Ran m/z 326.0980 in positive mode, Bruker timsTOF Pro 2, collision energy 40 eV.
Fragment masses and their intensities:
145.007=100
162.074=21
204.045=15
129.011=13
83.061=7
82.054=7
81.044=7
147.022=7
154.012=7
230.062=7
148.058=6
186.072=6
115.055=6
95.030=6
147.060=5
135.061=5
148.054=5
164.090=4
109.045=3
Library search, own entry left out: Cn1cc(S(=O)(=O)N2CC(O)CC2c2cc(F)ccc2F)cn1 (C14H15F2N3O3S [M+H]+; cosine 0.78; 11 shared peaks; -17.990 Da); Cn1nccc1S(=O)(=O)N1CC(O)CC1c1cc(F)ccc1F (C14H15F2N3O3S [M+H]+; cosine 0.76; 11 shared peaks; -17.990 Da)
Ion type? [M+H]+
Neutral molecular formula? C14H16FN3O3S
What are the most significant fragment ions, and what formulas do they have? 154.012 C7H5FNS+, 147.022 C4H7N2O2S+, 145.007 C4H5N2O2S+, 129.011 C4H5N2OS+, 95.030 C6H4F+, 83.061 C4H7N2+, 82.054 C4H6N2+, 81.044 C4H5N2+
Groups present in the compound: alcohol, sulfonamide, benzene ring, pyrrolidine, pyrazole, aryl fluoride
Canonical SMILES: Cn1cc(S(=O)(=O)N2CC(O)CC2c2ccc(F)cc2)cn1
Name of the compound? 5-(4-fluorophenyl)-1-[(1-methyl-1H-pyrazol-4-yl)sulfonyl]pyrrolidin-3-ol
